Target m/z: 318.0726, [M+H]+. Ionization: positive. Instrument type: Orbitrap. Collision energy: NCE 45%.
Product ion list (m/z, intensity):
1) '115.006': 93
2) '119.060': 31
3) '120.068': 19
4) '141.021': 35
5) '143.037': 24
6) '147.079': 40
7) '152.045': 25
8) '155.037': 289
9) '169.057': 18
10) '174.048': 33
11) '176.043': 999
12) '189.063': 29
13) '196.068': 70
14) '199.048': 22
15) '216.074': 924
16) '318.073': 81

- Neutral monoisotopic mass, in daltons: 317.0655
- Write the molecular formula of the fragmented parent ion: C12H12ClF3N5+
- List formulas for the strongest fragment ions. 216.074 C9H9F3N3+; 196.068 C9H8F2N3+; 176.043 C6H5F3N3+; 155.037 C7H8ClN2+; 115.006 C4H4ClN2+
- Assignment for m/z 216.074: C9H9F3N3+
- What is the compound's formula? C12H11ClF3N5
- Best-matching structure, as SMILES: FC(F)(F)c1cc(N2CC(Cn3cc(Cl)cn3)C2)ncn1
- Assigned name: 4-{3-[(4-chloro-1H-pyrazol-1-yl)methyl]azetidin-1-yl}-6-(trifluoromethyl)pyrimidine
